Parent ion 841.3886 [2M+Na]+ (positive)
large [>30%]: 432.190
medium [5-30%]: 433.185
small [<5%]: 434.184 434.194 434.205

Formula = C23H27N3O4
Fragments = 432.190 C23H27N3NaO4+
Instrument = Bruker timsTOF Pro 2
Collision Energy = 60 eV
Ccs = 273.5
